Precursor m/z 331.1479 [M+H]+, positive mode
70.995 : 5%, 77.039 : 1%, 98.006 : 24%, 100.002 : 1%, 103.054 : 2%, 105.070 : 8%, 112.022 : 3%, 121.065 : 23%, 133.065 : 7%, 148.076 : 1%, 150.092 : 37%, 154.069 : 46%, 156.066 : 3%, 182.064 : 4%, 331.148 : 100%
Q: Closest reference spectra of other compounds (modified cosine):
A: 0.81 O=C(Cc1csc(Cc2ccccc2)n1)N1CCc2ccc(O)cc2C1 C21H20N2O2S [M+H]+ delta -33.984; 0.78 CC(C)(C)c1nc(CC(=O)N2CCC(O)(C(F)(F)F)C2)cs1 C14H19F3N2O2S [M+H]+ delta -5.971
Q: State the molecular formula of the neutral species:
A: C18H22N2O2S
Q: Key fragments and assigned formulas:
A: 154.069 C8H12NS+, 150.092 C9H12NO+, 121.065 C8H9O+, 105.070 C8H9+, 98.006 C4H4NS+
Q: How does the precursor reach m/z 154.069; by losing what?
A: C10H11NO2
Q: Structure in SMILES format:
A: CC(C)(C)c1nc(CC(=O)N2CCc3ccc(O)cc3C2)cs1
Q: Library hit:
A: 2-(2-tert-butyl-1,3-thiazol-4-yl)-1-(7-hydroxy-1,2,3,4-tetrahydroisoquinolin-2-yl)ethan-1-one
Q: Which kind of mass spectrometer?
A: Bruker timsTOF Pro 2
Q: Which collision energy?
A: 20/40/60 eV combined
Q: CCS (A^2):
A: 185.2
